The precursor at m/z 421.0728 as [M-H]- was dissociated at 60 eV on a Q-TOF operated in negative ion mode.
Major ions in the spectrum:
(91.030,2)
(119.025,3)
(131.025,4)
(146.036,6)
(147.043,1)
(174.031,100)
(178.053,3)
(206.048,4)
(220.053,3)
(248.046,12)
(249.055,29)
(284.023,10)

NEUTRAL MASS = 422.0816
PRECURSOR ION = C18H18ClN4O4S-
FRAGMENTS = 284.023 C14H7ClN3O2-; 248.046 C14H6N3O2-; 174.031 C8H4N3O2-
FORMULA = C18H19ClN4O4S
GROUPS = amide; sulfonamide; benzene ring; imidazole; aryl chloride
NAME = 4-chloro-3-(diethylsulfamoyl)-N-(2-oxo-2,3-dihydro-1H-1,3-benzodiazol-5-yl)benzamide
SMILES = CCN(CC)S(=O)(=O)c1cc(C(=O)Nc2ccc3[nH]c(=O)[nH]c3c2)ccc1Cl
